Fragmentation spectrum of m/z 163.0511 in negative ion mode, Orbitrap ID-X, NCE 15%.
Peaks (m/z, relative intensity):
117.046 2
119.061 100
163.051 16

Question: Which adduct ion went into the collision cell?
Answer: [M-H]-
Question: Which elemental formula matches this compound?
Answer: C8H8N2O2
Question: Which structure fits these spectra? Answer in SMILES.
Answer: O=C(O)c1cncnc1C1CC1
Question: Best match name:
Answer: 4-cyclopropylpyrimidine-5-carboxylic acid
